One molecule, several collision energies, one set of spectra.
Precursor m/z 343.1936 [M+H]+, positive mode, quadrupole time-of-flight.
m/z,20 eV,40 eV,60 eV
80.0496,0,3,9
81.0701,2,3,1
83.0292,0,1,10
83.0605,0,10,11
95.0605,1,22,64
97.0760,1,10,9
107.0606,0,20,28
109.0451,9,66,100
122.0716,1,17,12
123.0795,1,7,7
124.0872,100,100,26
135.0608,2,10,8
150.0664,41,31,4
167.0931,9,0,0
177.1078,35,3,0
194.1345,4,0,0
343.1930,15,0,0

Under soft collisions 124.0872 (C6H10N3+) leads; under hard collisions 109.0451 (C7H6F+) leads.
{"fragments": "177.1078 C12H14F+; 150.0664 C7H8N3O+; 135.0608 C9H8F+; 124.0872 C6H10N3+; 122.0716 C6H8N3+; 109.0451 C7H6F+; 107.0606 C6H7N2+; 95.0605 C5H7N2+", "formula": "C19H23FN4O", "smiles": "Cc1nccc(CNC(=O)NC(c2ccccc2F)C2CCCC2)n1"}
